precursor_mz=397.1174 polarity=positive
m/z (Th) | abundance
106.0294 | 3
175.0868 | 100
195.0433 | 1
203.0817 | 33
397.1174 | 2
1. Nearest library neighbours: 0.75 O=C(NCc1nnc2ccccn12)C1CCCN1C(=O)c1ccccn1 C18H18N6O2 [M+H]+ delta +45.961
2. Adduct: [M+H]+
3. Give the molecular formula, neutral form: C19H17ClN6O2
4. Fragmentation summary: 203.0817 C11H11N2O2+; 175.0868 C10H11N2O+
5. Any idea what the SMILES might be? O=C(Nc1ccn(-c2ncccc2Cl)n1)C1CCCN1C(=O)c1ccncc1
6. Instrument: Orbitrap ID-X
7. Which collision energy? NCE 20%
